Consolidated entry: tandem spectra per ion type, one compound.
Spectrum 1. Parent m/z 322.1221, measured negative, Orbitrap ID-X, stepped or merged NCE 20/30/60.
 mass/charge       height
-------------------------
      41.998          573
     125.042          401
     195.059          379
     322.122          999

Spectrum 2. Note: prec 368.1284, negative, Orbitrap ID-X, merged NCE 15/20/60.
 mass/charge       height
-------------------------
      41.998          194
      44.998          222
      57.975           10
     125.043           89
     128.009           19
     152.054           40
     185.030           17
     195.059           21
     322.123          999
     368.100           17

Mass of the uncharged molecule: 323.1294 from 322.1221 as [M-H]-; 323.1302 from 368.1284 as [M+HCOO]-.
Question: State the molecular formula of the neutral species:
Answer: C15H21N3O3S
Question: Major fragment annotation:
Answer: from the [M-H]- precursor, 195.059 C9H11N2OS-; 41.998 CNO-
Question: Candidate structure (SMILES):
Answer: NC(=O)C1(O)CCN(C(=O)c2scnc2C2CCCC2)CC1
Question: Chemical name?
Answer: 1-(4-cyclopentyl-1,3-thiazole-5-carbonyl)-4-hydroxypiperidine-4-carboxamide
